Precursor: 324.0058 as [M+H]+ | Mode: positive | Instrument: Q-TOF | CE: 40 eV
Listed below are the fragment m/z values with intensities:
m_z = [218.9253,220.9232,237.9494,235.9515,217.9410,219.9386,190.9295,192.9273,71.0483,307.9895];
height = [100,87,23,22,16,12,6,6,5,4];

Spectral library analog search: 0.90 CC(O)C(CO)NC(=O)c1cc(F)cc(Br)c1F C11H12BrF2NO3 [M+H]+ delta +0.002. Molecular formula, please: C11H12BrF2NO3. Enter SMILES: CC(CO)(CO)NC(=O)c1cc(F)cc(Br)c1F.
